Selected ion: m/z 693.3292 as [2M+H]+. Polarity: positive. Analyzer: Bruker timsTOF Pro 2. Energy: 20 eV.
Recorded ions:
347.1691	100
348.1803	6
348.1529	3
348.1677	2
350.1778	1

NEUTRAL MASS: 346.1617
FORMULA: C15H21F3N4O2
FRAGMENTS: 347.1691 C15H22F3N4O2+
RDBE: 6
